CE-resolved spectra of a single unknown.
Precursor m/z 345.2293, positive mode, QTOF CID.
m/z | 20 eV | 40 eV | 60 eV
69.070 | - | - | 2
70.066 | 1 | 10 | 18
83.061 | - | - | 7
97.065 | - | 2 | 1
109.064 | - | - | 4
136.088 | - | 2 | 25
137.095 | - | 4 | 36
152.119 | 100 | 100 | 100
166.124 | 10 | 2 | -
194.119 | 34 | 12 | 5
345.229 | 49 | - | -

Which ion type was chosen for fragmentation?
[M+H]+
Identify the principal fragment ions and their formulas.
194.119 C11H16NO2+, 166.124 C10H16NO+, 152.119 C8H14N3+, 137.095 C9H13O+, 136.088 C7H10N3+, 70.066 C4H8N+
Assigned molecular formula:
C19H28N4O2
In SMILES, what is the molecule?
Cc1cc(NC(=O)C2CCCN2C(=O)C2CCCC2)nc(C(C)C)n1
